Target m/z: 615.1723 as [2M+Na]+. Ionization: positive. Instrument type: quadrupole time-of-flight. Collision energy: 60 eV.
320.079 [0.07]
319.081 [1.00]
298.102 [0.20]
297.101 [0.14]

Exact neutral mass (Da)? 296.0909
Give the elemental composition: C15H12N4O3
